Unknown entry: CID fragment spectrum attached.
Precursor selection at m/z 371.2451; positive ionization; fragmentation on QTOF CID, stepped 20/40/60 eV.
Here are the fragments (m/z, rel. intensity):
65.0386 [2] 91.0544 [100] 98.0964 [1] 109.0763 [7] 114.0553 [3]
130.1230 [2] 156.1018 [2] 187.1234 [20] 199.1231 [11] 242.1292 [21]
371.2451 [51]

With [M+H]+ as the ion type, we get M = 371.2451 - 1.0073 = 370.2378.
Tolerance 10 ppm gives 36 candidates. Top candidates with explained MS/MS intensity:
C21H30N4O2 +2.6 ppm, 99%
C26H30N2 -8.3 ppm, 83%
C17H26N10 +9.8 ppm, 83%
In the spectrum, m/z 242.1292 is attributed to C14H16N3O+ from C21H30N4O2, which C26H30N2 cannot reproduce.
Going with C21H30N4O2 here - most fragments fit it, +2.6 ppm off, RDBE 9.
Given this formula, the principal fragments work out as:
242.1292 C14H16N3O+, loss of C7H15NO
199.1231 C13H15N2+, loss of C8H16N2O2
187.1234 C12H15N2+, loss of C9H16N2O2
114.0553 C5H8NO2+, loss of C16H23N3
109.0763 C6H9N2+, loss of C15H22N2O2
91.0544 C7H7+, loss of C14H24N4O2; benzyl/tropylium
Structure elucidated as c1(CNC(=O)N2CCC(OC)CC2C)c(C)nn(Cc2ccccc2)c1C; its formula is C21H30N4O2.
